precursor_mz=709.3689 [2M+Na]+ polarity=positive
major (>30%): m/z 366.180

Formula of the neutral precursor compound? C19H25N3O3. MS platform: Bruker timsTOF Pro 2. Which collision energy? 60 eV. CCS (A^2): 267.5.
